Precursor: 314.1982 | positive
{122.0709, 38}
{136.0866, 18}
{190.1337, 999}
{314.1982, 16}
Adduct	[M+H]+
Formula	C17H23N5O
Fragments	190.1337 C11H16N3+; 122.0709 C6H8N3+
Smiles	Cc1cc(N2CCC(COc3ncnc(C)c3C)CC2)ncn1
Instrument	Orbitrap ID-X
Collision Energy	NCE 30
